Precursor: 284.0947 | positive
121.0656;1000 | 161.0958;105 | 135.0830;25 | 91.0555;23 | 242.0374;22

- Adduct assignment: [M+H]+
- Deduce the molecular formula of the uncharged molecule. C13H17NO4S
- Top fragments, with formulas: 121.0656 C8H9O+
- Total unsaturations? 6
- Write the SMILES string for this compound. COc1cccc(CS(=O)(=O)CC(=O)NC2CC2)c1
- Give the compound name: N-cyclopropyl-2-[(3-methoxyphenyl)methanesulfonyl]acetamide
- MS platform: Bruker timsTOF Pro 2
- CE: 20 eV
- CCS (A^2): 157.7
